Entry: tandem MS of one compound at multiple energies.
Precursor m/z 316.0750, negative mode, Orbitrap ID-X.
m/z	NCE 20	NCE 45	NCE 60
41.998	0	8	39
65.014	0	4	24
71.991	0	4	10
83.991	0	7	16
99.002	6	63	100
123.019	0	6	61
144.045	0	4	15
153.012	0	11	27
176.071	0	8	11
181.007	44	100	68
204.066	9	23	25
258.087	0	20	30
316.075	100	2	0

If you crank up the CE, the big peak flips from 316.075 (C15H14N3O3S-) to 99.002 (C3H3N2S-).
Adduct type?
[M-H]-
Fragment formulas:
204.066 C11H10NO3-, 181.007 C7H5N2O2S-, 176.071 C10H10NO2-, 153.012 C6H5N2OS-, 123.019 C5H3N2O2-, 99.002 C3H3N2S-, 83.991 C3H2NS-, 41.998 CNO-
Candidate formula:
C15H15N3O3S
Elucidated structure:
COc1ccccc1N1CC(C(=O)Nc2nccs2)CC1=O
